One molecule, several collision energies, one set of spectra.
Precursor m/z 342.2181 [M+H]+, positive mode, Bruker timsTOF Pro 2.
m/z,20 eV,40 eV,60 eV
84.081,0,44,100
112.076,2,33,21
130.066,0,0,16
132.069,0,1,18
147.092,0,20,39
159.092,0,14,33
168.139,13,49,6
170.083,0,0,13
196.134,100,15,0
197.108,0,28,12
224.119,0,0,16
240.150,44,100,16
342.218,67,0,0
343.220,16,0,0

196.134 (C11H18NO2+) rules the low-energy spectrum, and 84.081 (C5H10N+) rules the high-energy one.
What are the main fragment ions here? 240.150 C15H18N3+, 224.119 C14H14N3+, 197.108 C13H13N2+, 196.134 C11H18NO2+, 170.083 C11H10N2+, 168.139 C10H18NO+, 159.092 C10H11N2+, 147.092 C9H11N2+. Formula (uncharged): C20H27N3O2. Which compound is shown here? 1-(2,2-dimethylpropanoyl)-N-(1-methyl-1H-indol-6-yl)piperidine-3-carboxamide. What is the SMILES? Cn1ccc2ccc(NC(=O)C3CCCN(C(=O)C(C)(C)C)C3)cc21.
